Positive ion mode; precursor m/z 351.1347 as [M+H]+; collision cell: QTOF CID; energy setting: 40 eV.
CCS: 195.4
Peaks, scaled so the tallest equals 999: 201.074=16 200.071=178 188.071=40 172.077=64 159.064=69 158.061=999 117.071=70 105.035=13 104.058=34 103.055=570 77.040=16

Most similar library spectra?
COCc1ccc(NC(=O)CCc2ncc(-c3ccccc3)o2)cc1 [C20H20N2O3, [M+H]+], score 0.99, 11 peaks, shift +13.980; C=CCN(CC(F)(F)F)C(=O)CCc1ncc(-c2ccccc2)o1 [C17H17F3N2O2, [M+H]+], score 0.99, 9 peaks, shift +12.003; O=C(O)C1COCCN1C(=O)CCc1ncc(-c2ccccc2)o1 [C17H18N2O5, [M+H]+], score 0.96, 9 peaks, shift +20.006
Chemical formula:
C20H18N2O4
Determine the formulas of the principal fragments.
200.071 C12H10NO2+, 172.077 C11H10NO+, 158.061 C10H8NO+
Neutral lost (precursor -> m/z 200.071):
C8H9NO2
Detected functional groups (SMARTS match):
ester; amide; methoxy; benzene ring
What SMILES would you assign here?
c1cc(NC(=O)CCc2ncc(-c3ccccc3)o2)ccc1C(=O)OC
Compound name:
methyl 4-[3-(5-phenyl-1,3-oxazol-2-yl)propanamido]benzoate
